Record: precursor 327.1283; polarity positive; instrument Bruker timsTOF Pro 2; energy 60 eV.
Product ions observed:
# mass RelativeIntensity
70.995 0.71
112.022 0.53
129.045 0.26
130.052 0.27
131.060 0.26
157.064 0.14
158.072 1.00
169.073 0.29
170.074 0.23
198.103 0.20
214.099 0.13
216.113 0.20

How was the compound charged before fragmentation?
[M+H]+
MolecularFormula:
C17H18N4OS
What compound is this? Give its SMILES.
c1cc2nccc(N3CCC(OCc4csc(C)n4)C3)c2cn1
